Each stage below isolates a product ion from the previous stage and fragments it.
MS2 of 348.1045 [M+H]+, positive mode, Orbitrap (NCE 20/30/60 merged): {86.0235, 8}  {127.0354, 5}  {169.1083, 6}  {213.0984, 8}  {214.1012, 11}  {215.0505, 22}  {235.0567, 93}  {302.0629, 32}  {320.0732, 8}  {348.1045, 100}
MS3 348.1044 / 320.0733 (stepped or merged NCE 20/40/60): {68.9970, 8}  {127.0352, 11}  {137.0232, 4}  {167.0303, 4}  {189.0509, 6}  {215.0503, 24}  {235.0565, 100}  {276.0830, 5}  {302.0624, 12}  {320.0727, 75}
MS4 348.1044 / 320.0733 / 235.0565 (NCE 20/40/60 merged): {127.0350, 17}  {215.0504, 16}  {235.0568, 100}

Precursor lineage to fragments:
C18H16F2NO4+, minus C2H4 gives C16H12F2NO4+, minus C3H3NO2 gives C13H9F2O2+
Q: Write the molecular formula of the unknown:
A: C18H15F2NO4
Q: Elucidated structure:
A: CCOC(=O)C1=C(N)Oc2cc(O)ccc2C1c1ccc(F)cc1F
Q: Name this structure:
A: ethyl 2-amino-4-(2,4-difluorophenyl)-7-hydroxy-4H-chromene-3-carboxylate
